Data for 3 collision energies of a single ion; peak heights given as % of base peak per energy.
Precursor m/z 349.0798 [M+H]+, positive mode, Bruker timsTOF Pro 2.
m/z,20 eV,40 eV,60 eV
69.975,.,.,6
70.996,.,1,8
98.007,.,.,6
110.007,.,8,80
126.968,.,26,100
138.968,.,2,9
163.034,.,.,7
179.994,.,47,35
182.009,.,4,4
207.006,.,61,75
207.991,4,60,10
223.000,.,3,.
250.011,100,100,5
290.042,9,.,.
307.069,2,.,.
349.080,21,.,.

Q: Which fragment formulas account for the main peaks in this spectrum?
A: 250.011 C10H8N3OS2+; 179.994 C8H6NS2+
Q: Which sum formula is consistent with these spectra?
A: C15H16N4O2S2
Q: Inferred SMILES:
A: CC(=O)NC(C)(C)c1noc(-c2sc(-c3ccsc3)nc2C)n1
